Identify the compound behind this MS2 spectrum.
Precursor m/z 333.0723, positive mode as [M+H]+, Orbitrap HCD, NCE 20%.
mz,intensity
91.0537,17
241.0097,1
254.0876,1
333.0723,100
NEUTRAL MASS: 332.0653
PRECURSOR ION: C16H17N2O2S2+
FORMULA: C16H16N2O2S2
RDBE: 10
GROUPS: aniline nitrogen, benzene ring, thiazole
SMILES: c1ccc(CN(C)c2nc3c(S(C)(=O)=O)cccc3s2)cc1
